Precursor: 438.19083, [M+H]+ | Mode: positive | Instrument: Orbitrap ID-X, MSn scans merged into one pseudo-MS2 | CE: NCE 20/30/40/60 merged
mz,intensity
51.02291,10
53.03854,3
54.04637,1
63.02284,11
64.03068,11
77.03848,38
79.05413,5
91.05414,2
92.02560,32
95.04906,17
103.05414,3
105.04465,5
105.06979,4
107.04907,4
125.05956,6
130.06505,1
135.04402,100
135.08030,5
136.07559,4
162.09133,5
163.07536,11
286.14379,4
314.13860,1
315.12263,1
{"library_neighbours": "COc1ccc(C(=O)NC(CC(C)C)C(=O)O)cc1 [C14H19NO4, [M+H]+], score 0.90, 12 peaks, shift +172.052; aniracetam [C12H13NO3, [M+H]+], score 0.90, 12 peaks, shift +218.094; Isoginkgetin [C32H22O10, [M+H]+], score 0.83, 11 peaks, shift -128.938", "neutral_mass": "437.1838", "formula": "C25H27NO6", "precursor_ion": "C25H28NO6+", "fragments": "163.07536 C10H11O2+, 135.04402 C8H7O2+, 95.04906 C6H7O+, 92.02560 C6H4O+, 77.03848 C6H5+", "diagnostic_ions": "135.04402 = methylenedioxybenzyl or methoxybenzoyl; 77.03848 = phenyl", "groups": "amide; alcohol; methoxy; benzene ring", "smiles": "COc1ccc(OCC(O)CN(C(=O)c2ccc(OC)cc2)c2ccc(OC)cc2)cc1"}
